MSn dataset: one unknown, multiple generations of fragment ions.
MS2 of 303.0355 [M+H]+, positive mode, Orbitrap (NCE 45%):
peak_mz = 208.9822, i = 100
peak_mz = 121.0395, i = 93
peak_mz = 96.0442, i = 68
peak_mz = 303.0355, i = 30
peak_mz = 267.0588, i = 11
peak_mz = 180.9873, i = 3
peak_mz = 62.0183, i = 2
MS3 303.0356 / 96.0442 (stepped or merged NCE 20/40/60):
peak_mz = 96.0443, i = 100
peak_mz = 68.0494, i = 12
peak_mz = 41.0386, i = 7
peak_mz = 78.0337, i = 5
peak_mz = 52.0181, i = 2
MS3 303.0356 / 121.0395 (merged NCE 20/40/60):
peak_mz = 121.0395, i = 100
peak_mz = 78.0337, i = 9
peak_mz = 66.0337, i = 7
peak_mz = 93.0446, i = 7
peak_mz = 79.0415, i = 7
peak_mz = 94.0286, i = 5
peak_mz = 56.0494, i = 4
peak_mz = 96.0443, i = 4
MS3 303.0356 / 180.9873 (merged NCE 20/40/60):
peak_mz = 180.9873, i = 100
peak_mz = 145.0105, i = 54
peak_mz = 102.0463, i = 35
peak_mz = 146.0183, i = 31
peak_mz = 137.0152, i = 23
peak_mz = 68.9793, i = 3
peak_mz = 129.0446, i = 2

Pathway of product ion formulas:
C15H12ClN2OS+, minus C9H7ClS gives C6H5N2O+
C15H12ClN2OS+, minus C6H6N2O gives C9H6ClS+
formula: C15H11ClN2OS
smiles: Cc1ccc2c(Cl)c(C(=O)Nc3cccnc3)sc2c1
